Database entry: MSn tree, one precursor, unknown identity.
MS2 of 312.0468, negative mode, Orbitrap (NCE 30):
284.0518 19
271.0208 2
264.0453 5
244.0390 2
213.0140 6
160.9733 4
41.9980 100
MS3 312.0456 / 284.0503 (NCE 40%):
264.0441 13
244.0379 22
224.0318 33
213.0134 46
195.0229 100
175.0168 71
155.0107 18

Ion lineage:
C12H8F6NO2-, minus CO gives C11H8F6NO-
Question: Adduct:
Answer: [M-H]-
Question: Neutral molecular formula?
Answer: C12H9F6NO2
Question: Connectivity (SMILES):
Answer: CC1NC(=O)OC1c1cc(C(F)(F)F)cc(C(F)(F)F)c1
